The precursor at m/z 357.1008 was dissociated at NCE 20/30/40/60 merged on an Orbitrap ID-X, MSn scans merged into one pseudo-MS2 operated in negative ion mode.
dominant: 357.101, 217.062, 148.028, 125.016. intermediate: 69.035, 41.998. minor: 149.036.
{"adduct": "[M-H]-", "neutral_mass": "358.1084", "formula": "C19H19ClN2O3", "smiles": "COc1ccc(NC(=O)Cc2ccc(Cl)cc2)cc1N1CCCC1=O"}
